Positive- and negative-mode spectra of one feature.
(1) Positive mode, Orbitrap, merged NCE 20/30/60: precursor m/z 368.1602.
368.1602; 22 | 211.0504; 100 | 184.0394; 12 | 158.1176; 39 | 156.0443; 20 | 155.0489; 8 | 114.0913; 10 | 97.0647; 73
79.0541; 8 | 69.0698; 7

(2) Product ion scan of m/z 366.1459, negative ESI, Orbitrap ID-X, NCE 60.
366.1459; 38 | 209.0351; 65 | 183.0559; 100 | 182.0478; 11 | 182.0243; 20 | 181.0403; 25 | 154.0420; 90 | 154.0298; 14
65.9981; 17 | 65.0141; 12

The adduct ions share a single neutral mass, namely 367.1529 from 368.1602 as [M+H]+, 367.1532 from 366.1459 as [M-H]-.
1. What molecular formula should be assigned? C20H21N3O4
2. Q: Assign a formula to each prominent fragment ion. from the [M+H]+ precursor, 211.0504 C12H7N2O2+, 158.1176 C8H16NO2+, 114.0913 C6H12NO+, 97.0647 C6H9O+, 79.0541 C6H7+
3. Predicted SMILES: O=C(c1cn[nH]c1-c1cc2ccccc2o1)N1CCOC2(CCCOC2)C1
